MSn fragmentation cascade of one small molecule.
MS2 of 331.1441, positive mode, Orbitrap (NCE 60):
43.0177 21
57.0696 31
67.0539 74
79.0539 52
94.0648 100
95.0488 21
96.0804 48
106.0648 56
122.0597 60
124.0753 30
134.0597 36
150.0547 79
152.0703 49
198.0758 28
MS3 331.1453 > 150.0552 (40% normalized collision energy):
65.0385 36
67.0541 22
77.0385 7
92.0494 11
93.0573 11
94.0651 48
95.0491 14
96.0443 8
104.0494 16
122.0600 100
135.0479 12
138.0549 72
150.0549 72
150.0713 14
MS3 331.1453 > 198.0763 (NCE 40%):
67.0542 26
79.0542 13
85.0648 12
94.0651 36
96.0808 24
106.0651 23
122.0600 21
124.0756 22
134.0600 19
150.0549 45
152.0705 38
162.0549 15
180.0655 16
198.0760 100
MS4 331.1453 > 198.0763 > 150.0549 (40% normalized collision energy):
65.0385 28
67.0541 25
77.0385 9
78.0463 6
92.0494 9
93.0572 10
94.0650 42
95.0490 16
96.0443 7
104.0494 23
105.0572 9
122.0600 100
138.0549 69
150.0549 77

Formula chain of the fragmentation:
C18H20FN2O3+ -(C10H12FNO)-> C8H8NO2+
Q: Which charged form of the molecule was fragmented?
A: [M+H]+
Q: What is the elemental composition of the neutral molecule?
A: C18H19FN2O3
Q: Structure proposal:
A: C1CCN(C(=O)c2coc(C3CCOCC3)n2)c2cc(F)ccc21
